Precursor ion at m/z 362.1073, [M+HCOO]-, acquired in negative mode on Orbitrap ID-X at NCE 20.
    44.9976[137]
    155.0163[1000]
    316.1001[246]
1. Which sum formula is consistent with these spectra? C17H19NO3S
2. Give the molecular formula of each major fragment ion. 316.1001 C17H18NO3S-
3. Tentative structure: Cc1ccc(S(=O)(=O)CCCC(=O)Nc2ccccc2)cc1
4. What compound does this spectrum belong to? N-phenyl-4-tosylbutanamide
